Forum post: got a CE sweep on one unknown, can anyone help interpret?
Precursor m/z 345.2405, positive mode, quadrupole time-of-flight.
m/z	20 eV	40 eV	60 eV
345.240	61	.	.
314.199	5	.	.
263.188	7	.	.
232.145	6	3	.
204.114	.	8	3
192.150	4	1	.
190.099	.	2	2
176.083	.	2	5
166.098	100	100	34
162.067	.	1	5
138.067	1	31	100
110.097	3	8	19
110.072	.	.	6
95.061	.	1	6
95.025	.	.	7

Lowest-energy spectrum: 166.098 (C8H12N3O+) on top. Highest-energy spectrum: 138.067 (C6H8N3O+) on top.
{"adduct": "[M+H]+", "formula": "C18H28N6O", "smiles": "CCOc1cncc(N(C)CC2CCCN(C)C2c2ccnn2C)n1"}
